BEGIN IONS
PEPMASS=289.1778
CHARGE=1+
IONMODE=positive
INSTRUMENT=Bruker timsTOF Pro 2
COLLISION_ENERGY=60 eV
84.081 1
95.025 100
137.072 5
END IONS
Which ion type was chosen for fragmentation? [M+H]+
What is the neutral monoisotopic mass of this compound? 288.1699
Formula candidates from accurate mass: C14H20N6O (+2.3 ppm), C16H29ClS (+9.3 ppm), C11H24N6OS (-9.4 ppm); 15 CHNOPSFCl formulas within 10 ppm
Based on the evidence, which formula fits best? C14H20N6O
Assign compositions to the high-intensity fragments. 137.072 C7H9N2O+, 95.025 C4H3N2O+
Which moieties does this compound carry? amide, piperidine, pyrazole
Annotation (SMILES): n1(C(C)C)ccc(C(=O)N2CCCC(n3cncn3)C2)n1
Common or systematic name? 1-[1-(propan-2-yl)-1H-pyrazole-3-carbonyl]-3-(1H-1,2,4-triazol-1-yl)piperidine
